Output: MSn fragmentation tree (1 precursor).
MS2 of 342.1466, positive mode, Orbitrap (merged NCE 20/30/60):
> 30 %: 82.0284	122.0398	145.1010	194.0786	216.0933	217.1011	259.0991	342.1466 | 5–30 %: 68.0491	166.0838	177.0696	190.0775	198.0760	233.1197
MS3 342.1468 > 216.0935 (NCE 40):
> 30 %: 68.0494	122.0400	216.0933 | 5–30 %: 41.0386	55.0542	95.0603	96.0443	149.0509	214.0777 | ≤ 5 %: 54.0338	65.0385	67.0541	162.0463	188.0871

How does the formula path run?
C16H17FN7O+ -(C4H6N4O)-> C12H11FN3+
How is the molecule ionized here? [M+H]+. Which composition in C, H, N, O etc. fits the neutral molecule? C16H16FN7O. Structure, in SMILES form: Cn1nncc1C(=O)NC1CCc2nnc(-c3ccc(F)cc3)n2C1.
